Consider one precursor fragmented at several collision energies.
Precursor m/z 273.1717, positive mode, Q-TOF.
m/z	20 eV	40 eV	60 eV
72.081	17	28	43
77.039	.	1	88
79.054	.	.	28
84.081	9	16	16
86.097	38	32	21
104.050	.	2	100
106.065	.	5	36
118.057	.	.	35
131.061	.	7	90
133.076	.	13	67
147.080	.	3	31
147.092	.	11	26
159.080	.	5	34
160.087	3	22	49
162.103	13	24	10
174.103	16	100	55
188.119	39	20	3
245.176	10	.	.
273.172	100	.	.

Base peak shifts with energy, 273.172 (C15H21N4O+) first, then 104.050 (C7H6N+) at the top of the ramp.
Question: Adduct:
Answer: [M+H]+
Question: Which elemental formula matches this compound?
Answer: C15H20N4O
Question: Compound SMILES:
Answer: Cc1cc(C)c(C#N)c(N2CCCN(CC)C(=O)C2)n1
